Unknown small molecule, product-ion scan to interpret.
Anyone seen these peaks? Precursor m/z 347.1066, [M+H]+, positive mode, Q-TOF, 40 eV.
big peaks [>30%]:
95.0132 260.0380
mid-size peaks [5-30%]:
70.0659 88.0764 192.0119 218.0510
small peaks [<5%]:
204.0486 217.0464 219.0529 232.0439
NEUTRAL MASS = 346.0987
FORMULA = C17H18N2O4S
RDBE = 10
GROUPS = amide; alcohol; pyrrolidine; furan; thiophene
SMILES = N(C(=O)c1ccco1)c1sc2c(c1C(=O)N1CCC(O)C1)CCC2
NAME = N-{3-[(3R)-3-hydroxypyrrolidine-1-carbonyl]-4H,5H,6H-cyclopenta[b]thiophen-2-yl}furan-2-carboxamide
